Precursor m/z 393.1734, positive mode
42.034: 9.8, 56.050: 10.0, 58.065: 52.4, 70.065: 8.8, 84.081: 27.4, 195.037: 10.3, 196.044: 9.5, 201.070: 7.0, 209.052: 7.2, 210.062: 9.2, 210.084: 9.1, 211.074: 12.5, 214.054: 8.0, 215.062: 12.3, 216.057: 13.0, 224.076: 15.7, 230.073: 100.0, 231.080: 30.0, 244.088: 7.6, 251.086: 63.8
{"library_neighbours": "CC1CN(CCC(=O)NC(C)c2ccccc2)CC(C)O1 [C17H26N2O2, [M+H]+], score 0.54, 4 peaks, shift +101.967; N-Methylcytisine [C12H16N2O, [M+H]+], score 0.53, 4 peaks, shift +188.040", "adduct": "[M+H]+", "neutral_mass": "392.1660", "candidate_formulas": "C19H22F2N4O3 (+0.3 ppm), C11H26F2N6O5S (+2.0 ppm), C13H23F2N8O2P (+3.0 ppm); 57 CHNOPSFCl formulas within 5 ppm", "formula": "C19H22F2N4O3", "class": "Quinoline carboxylic acids", "smiles": "CC1CN(c2c(F)c(N)c3c(=O)c(C(=O)O)cn(C4CC4)c3c2F)CC(C)N1", "name": "sparfloxacin", "instrument": "Orbitrap ID-X", "collision_energy": "NCE 60%"}
